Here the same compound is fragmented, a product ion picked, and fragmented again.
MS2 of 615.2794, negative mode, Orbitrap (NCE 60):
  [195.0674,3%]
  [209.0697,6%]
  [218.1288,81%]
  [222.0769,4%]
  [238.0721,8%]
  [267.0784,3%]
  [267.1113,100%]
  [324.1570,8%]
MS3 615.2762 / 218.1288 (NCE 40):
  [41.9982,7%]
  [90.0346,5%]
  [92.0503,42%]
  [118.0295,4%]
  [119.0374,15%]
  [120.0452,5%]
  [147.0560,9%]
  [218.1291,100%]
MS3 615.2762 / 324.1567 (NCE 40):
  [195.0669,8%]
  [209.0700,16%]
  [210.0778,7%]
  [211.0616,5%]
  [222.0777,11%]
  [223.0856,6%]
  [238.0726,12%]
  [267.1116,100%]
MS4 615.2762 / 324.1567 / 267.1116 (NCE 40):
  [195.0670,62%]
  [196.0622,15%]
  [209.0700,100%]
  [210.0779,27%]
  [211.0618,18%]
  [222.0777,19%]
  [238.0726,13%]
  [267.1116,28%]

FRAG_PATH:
C30H35N10O5-, minus C18H19N7O4 gives C12H16N3O-
By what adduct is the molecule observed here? [M+HCOO]-. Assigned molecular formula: C29H34N10O3. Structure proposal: n1c(-c2ccc(NC(=O)Nc3ccc(C(=O)N4CCN(C)CC4)cc3)cc2)nc(N2CCOCC2)c2nnn(CC)c12.
